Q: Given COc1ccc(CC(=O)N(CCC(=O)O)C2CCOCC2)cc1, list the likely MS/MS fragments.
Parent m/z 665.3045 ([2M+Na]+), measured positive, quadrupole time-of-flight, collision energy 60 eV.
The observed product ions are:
178.082:999 178.089:397 189.052:326 189.056:183 196.099:261 344.145:607
CCS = 249.5
